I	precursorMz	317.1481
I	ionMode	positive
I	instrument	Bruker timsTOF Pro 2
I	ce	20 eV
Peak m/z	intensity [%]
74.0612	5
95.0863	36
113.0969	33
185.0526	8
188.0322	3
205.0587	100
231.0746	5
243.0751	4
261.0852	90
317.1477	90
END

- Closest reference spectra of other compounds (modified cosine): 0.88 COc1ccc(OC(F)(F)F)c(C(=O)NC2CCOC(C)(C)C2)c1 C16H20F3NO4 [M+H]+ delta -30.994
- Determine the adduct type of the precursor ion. [M+H]+
- Formula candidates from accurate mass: C12H21ClN6O2 (-2.0 ppm), C9H24N4O6S (-2.6 ppm), C15H19F3N2O2 (+3.0 ppm), C18H18F2N2O (+6.7 ppm); 43 CHNOPSFCl formulas within 10 ppm
- From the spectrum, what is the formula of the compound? C15H19F3N2O2
- Parent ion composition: C15H20F3N2O2+
- For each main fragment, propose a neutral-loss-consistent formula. 261.0852 C11H12F3N2O2+; 243.0751 C11H10F3N2O+; 231.0746 C10H10F3N2O+; 205.0587 C8H8F3N2O+; 185.0526 C8H7F2N2O+; 113.0969 C7H13O+; 95.0863 C7H11+; 74.0612 C3H8NO+
- In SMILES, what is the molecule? CC1(C)CC(NC(=O)Cc2cnccc2C(F)(F)F)CCO1
